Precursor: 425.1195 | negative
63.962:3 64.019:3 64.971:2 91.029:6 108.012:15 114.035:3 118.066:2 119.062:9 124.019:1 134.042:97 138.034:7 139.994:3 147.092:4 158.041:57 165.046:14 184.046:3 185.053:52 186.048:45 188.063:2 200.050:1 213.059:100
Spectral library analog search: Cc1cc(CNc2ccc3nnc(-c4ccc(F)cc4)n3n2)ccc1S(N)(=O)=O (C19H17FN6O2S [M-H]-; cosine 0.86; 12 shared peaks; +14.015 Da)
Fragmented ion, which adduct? [M-H]-
What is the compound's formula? C20H19FN6O2S
Major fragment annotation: 213.059 C11H6FN4-; 108.012 C2H6NO2S-
2D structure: CCNS(=O)(=O)c1ccc(CNc2ccc3nnc(-c4cccc(F)c4)n3n2)cc1
MS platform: Bruker timsTOF Pro 2
Which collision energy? 60 eV
CCS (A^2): 191.9
